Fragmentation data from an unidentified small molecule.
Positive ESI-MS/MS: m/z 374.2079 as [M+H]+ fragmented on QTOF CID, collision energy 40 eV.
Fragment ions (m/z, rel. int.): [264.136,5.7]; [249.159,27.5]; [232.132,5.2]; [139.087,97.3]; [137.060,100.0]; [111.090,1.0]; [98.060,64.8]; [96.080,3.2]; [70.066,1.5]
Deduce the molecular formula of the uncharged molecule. C20H27N3O4. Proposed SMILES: CCc1oc(C(=O)N2CC3CCC2CN3C(=O)C2CCCC(=O)N2)cc1C. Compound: (6R)-6-[5-(5-ethyl-4-methylfuran-2-carbonyl)-2,5-diazabicyclo[2.2.2]octane-2-carbonyl]piperidin-2-one.
